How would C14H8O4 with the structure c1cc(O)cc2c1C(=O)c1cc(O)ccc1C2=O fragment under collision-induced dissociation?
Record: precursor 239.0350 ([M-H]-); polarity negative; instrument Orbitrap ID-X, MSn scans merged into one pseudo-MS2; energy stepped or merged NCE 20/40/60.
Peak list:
strong (>30%): 167.050 182.037 195.045 210.032 211.039 239.034
medium (5-30%): 154.042 183.045
weak (<5%): 139.055 141.035 153.035 238.026
